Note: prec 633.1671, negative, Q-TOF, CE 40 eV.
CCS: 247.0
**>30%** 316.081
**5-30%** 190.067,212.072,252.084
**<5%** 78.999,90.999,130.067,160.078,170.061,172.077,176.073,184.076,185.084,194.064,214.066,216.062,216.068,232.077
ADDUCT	[2M-H]-
NEUTRAL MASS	317.0875
FORMULA	C14H14F3NO4
PRECURSOR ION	C28H27F6N2O8-
FRAGMENTS	252.084 C13H12F2NO2-; 212.072 C13H10NO2-
SMILES	O=C(O)C1Cc2ccccc2CN1C(=O)COCC(F)(F)F
